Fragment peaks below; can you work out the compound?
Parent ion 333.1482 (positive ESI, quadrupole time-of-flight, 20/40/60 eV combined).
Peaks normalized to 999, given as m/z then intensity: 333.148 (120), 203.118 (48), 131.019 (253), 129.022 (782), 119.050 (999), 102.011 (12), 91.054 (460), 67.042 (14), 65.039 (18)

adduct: [M+H]+
neutral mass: 332.1404
precursor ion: C17H22ClN4O+
fragments: 203.118 C12H15N2O+; 129.022 C5H6ClN2+; 119.050 C8H7O+; 91.054 C7H7+
formula: C17H21ClN4O
rdbe: 9
groups: amide; tertiary amine; benzene ring; piperazine; pyrazole; aryl chloride
smiles: Cc1ccc(C(=O)N2CCN(Cc3c(Cl)cnn3C)CC2)cc1
